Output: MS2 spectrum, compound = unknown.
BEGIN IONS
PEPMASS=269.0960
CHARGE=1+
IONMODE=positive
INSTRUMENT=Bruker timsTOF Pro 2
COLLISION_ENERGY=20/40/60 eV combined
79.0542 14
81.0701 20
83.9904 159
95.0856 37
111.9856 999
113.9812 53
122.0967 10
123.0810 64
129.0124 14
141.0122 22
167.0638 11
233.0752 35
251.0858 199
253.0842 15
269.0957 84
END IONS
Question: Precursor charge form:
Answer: [M+H]+
Question: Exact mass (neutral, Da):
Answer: 268.0882
Question: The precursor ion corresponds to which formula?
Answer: C12H17N2O3S+
Question: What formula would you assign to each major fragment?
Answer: 251.0858 C12H15N2O2S+, 123.0810 C8H11O+, 111.9856 C4H2NOS+, 95.0856 C7H11+, 83.9904 C3H2NS+
Question: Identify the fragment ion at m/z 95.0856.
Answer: C7H11+
Question: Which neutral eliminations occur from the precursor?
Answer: H2O (water) to 251.0858
Question: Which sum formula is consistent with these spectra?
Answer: C12H16N2O3S
Question: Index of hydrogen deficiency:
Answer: 6
Question: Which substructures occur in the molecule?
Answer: carboxylic acid; amide; piperidine; thiazole
Question: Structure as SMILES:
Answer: O=C(O)CCC1CCCCN1C(=O)c1cscn1
